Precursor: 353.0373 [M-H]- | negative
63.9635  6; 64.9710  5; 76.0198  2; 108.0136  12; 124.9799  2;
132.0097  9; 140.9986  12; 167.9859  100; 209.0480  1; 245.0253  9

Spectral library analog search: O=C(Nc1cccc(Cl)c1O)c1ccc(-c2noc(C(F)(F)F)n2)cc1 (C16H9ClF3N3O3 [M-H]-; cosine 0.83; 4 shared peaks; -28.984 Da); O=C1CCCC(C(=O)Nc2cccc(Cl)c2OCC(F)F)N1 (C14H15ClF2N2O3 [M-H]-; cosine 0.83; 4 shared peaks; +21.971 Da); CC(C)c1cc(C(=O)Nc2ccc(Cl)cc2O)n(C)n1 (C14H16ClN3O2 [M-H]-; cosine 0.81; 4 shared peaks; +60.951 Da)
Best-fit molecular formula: C15H15ClN2O4S
Total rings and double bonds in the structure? 9
Output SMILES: c1ccc(C(=O)Nc2cccc(Cl)c2O)cc1S(=O)(=O)NCC
Instrument: Bruker timsTOF Pro 2
Which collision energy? 60 eV
Collision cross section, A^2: 180.0
